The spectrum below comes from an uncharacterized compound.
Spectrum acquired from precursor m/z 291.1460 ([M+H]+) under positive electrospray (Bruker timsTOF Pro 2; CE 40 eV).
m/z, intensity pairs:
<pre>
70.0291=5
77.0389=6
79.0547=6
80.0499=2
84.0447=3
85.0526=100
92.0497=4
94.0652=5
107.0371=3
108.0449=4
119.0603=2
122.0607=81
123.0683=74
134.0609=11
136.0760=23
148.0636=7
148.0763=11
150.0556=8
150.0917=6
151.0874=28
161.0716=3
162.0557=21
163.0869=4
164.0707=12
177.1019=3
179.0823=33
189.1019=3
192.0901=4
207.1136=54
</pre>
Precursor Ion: C14H19N4O3+
Formula: C14H18N4O3
Groups: methoxy, tertiary amine, pyridine, morpholine
Smiles: COc1cccc(CN2CCOCC2c2nc(C)no2)n1
